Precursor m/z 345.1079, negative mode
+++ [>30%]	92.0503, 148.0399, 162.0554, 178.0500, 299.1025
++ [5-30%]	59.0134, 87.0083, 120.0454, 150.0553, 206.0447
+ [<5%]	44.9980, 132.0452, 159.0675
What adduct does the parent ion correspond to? [M+HCOO]-. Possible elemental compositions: C11H25ClN2OS2 (0.0 ppm), C17H17FN2S (+0.2 ppm), C13H20ClF3O2 (-2.3 ppm), C14H15F3N2O2 (+3.8 ppm), C16H16N2O4 (-4.4 ppm); 20 CHNOPSFCl formulas within 5 ppm. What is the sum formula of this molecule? C16H16N2O4. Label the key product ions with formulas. 299.1025 C16H15N2O4-; 178.0500 C9H8NO3-; 148.0399 C8H6NO2-. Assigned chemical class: Benzenoids / Benzene and substituted derivatives. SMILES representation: O=C(Nc1ccccc1)C(O)C(O)C(=O)Nc1ccccc1. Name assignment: 2,3-dihydroxy-N,N'-diphenylbutanediamide. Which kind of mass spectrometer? Orbitrap ID-X. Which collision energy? NCE 20/45/60 merged.
